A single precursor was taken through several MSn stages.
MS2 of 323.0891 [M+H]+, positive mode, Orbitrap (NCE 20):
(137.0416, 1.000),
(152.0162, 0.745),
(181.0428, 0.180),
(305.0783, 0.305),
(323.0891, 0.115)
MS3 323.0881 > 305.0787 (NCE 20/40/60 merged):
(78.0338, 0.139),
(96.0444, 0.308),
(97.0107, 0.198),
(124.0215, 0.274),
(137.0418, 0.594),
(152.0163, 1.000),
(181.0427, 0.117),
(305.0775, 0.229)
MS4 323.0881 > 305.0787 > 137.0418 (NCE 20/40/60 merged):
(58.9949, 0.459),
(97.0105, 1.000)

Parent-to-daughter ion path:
C15H19N2O2S2+ -(H2O)-> C15H17N2OS2+ -(C7H8N2OS)-> C8H9S+
1. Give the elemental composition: C15H18N2O2S2
2. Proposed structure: CSc1ncccc1C(=O)NCC(C)(O)Cc1ccsc1
